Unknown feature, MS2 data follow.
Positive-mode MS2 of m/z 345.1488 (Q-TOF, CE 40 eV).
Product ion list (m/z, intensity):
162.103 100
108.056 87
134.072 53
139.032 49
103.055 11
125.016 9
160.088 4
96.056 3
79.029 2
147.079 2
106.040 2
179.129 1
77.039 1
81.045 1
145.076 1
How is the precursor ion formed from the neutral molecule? [M+H]+. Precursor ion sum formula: C18H22ClN4O+. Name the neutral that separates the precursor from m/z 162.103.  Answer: C9H10ClNO. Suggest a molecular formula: C18H21ClN4O. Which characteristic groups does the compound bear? amide, aniline nitrogen, benzene ring, piperidine, pyrimidine, aryl chloride. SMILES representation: O=C(CCc1ccccc1Cl)NC1CCN(c2ncccn2)CC1.
